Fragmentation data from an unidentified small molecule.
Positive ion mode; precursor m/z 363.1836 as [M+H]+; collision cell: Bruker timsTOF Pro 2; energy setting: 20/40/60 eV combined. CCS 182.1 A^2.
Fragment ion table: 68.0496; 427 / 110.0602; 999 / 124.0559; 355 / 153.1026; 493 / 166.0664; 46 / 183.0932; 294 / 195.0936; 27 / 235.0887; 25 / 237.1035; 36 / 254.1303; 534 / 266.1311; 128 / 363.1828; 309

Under [M+H]+, neutral M equals 363.1836 - 1.0073 = 362.1763 Da.
63 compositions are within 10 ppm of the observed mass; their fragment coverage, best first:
C11H23FN10OS +0.6 ppm, 100%
C18H23FN4O3 +2.5 ppm, 100%
C13H24ClFN8O +4.9 ppm, 100%
C15H24F2N4O4 -0.7 ppm, 99%
C16H20F2N8 -4.4 ppm, 99%
Equal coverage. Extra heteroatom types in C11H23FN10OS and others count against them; C18H23FN4O3 stands (+2.5 ppm, RDBE 9).
So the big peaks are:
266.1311 C13H17FN3O2+, loss of C5H7NO
254.1303 C12H17FN3O2+, loss of C6H7NO
183.0932 C9H12FN2O+, loss of C9H12N2O2
153.1026 C8H13N2O+, loss of C10H11FN2O2
124.0559 C7H7FN+, loss of C11H17N3O3
110.0602 C6H8NO+, loss of C12H16FN3O2
68.0496 C4H6N+, loss of C14H18FN3O3
Rough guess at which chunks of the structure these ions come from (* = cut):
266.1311 *CN(C)CC(=O)N(CCC(N)=O)c1ccc(F)cc1
254.1303 *N(C)CC(=O)N(CCC(N)=O)c1ccc(F)cc1
183.0932 *N(CCC(N)=O)c1ccc(F)cc1
153.1026 *CN(C)Cc1c(C)noc1C
These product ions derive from Cc1noc(C)c1CN(C)CC(=O)N(CCC(N)=O)c1ccc(F)cc1, molecular formula C18H23FN4O3.
